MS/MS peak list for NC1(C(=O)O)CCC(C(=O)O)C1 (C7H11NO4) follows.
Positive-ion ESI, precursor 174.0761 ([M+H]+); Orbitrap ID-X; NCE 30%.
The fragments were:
82.0649 (40, C5H8N+), 128.0703 (100, C6H10NO2+), 156.0654 (9, C7H10NO3+), 174.0762 (5, C7H12NO4+)
